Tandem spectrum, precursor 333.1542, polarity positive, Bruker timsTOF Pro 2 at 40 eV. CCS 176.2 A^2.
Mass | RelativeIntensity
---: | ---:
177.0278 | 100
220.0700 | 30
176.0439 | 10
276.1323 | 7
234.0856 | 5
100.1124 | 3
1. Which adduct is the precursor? [M+H]+
2. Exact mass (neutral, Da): 332.1460
3. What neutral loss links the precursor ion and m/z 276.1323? C2H3NO
4. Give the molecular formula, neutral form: C14H19F3N4O2
5. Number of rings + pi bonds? 6
6. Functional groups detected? amide, lactam, piperazine, pyrazole, trifluoromethyl
7. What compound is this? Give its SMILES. CC(C)CN1CCN(C(=O)c2cc(C(F)(F)F)n(C)n2)CC1=O
